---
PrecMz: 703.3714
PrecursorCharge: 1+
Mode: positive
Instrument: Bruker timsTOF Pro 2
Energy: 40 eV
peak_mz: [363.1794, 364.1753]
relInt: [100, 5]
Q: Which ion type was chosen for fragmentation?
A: [2M+Na]+
Q: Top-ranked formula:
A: C19H24N4O2
Q: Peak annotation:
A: 363.1794 C19H24N4NaO2+
